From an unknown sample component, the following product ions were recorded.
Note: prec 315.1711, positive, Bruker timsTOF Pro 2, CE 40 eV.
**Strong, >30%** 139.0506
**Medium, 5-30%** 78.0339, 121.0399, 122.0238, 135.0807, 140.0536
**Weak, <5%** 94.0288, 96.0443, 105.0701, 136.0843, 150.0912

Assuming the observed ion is [M+H]+, M is 315.1711 - 1.0073 = 314.1638 Da.
Filtering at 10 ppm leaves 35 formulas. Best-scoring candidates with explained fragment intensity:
C15H23FN2O4 -1.2 ppm, 95%
C18H22N2O3 +2.5 ppm, 95%
C12H23N6O2P +5.8 ppm, 94%
C11H19FN8O2 +7.4 ppm, 94%
C15H26N2O3S -8.2 ppm, 95%
Fragment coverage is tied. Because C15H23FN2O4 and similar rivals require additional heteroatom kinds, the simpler C18H22N2O3 is chosen (+2.5 ppm; RDBE 9).
Main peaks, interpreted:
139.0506 C6H7N2O2+, loss of C12H16O
135.0807 C9H11O+, loss of C9H12N2O2
122.0238 C6H4NO2+, loss of C12H19NO
121.0399 C6H5N2O+, loss of C12H18O2
78.0339 C5H4N+, loss of C13H19NO3
Which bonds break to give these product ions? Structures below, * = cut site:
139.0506 *NC(=O)c1ccc(O*)nc1
135.0807 *C(C)c1ccc(OC)cc1
122.0238 *Oc1ccc(C(*)=O)cn1
121.0399 *NC(=O)c1ccc(*)nc1
Taken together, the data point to COc1ccc(C(C)NC(=O)c2ccc(OC(C)C)nc2)cc1 (C18H22N2O3).
